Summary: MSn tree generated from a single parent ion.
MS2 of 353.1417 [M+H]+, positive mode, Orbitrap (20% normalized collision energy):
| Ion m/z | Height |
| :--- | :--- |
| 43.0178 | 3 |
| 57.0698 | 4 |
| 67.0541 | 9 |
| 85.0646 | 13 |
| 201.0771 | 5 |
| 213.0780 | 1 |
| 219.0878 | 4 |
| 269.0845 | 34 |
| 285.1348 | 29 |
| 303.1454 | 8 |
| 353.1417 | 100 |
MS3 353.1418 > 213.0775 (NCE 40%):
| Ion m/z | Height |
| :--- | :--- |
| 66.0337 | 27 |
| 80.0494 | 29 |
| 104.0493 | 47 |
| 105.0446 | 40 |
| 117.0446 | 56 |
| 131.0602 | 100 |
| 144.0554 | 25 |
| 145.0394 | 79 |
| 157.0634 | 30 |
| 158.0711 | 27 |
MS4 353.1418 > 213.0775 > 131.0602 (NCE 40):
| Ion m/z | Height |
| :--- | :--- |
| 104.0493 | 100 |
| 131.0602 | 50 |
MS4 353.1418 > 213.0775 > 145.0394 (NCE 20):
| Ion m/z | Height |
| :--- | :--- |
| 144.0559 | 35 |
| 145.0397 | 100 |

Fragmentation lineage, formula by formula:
C16H19F2N4O3+ -(C5H10F2O2)-> C11H9N4O+ -(C3H2N2O)-> C8H7N2+
C16H19F2N4O3+ -(C5H10F2O2)-> C11H9N4O+ -(C3H4N2)-> C8H5N2O+
Which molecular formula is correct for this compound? C16H18F2N4O3
SMILES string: Cc1c(C(=O)Nc2ccc(OC(F)F)nc2)cnn1C1CCOCC1
